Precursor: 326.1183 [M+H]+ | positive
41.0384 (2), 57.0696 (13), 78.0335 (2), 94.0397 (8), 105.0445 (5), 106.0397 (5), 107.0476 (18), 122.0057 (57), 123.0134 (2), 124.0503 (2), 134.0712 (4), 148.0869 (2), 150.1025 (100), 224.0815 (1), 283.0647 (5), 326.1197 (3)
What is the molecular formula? C15H15N7S
Peak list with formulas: 283.0647 C12H9N7S+, 105.0445 C6H5N2+, 57.0696 C4H9+
Hallmark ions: 57.0696 = butyl cation
Proposed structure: CC(C)Cc1cc(-c2nnc3sc(-c4ccncc4)nn23)n[nH]1
Instrument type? Orbitrap ID-X
CE: 60% (normalized)
